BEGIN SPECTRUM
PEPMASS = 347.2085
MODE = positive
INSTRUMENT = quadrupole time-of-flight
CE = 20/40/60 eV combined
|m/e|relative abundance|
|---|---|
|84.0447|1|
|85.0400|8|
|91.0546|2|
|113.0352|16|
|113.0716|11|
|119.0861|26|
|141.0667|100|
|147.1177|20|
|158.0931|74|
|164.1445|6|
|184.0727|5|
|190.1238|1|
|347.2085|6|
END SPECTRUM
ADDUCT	[M+H]+
NEUTRAL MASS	346.2005
PRECURSOR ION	C18H27N4O3+
FRAGMENTS	158.0931 C6H12N3O2+, 147.1177 C11H15+, 141.0667 C6H9N2O2+, 119.0861 C9H11+, 113.0352 C4H5N2O2+
FORMULA	C18H26N4O3
RDBE	8
GROUPS	imide, urea, benzene ring
SMILES	Cc1ccc(CC(C)NC(=O)NCCCN2C(=O)CNC2=O)c(C)c1
